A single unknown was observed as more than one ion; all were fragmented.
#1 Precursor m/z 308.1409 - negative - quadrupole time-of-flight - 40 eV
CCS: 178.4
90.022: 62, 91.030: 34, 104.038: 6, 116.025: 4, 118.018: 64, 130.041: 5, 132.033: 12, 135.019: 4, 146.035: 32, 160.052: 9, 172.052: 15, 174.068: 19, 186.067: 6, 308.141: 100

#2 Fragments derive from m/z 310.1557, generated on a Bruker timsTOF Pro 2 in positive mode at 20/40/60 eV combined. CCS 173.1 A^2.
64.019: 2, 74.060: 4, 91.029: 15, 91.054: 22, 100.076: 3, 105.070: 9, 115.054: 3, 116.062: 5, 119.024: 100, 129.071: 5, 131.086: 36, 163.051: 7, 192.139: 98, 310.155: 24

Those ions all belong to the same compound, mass 309.1482 from 308.1409 as [M-H]-; 309.1484 from 310.1557 as [M+H]+.
{"formula": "C18H19N3O2", "fragments": "from the [M+H]+ precursor, 192.139 C12H18NO+, 131.086 C10H11+, 119.024 C6H3N2O+, 91.054 C7H7+, 91.029 C5H3N2+", "smiles": "C1C(CCc2ccccc2)OCCN1C(=O)c1c[nH]c(C#N)c1"}
